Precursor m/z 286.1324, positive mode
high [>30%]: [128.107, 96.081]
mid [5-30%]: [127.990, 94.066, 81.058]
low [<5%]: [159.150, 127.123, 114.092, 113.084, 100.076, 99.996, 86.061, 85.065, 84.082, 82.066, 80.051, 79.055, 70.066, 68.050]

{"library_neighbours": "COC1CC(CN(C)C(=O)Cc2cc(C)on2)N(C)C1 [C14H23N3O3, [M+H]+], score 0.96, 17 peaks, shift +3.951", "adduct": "[M+H]+", "candidate_formulas": "C10H21ClFN3O3 (-1.5 ppm), C13H20ClN3O2 (+2.5 ppm), C16H16FN3O (-9.2 ppm); 22 CHNOPSFCl formulas within 10 ppm", "formula": "C13H20ClN3O2", "fragments": "128.107 C7H14NO+, 96.081 C6H10N+, 94.066 C6H8N+", "groups": "amide; methoxy; tertiary amine; pyrrolidine; aryl chloride", "smiles": "c1c(Cl)c[nH]c1C(=O)N(C)CC1CC(OC)CN1C", "instrument": "Bruker timsTOF Pro 2", "collision_energy": "40 eV", "ccs": "163.8"}
